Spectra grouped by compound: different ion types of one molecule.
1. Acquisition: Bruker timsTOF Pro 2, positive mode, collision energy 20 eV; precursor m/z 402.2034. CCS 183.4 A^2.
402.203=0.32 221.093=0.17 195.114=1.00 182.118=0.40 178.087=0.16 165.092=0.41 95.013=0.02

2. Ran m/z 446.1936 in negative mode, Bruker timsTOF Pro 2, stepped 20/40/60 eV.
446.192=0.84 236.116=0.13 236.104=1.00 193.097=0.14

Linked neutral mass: 401.1961 from 402.2034 as [M+H]+, 401.1954 from 446.1936 as [M+HCOO]-
FORMULA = C21H27N3O5
FRAGMENTS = from the [M+H]+ precursor, 221.093 C11H13N2O3+; 195.114 C10H15N2O2+; 182.118 C10H16NO2+; 178.087 C10H12NO2+; 165.092 C10H13O2+
SMILES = C1CC(NC(=O)NCCc2ccc(OC)c(OC)c2)CCN1C(=O)c1ccoc1
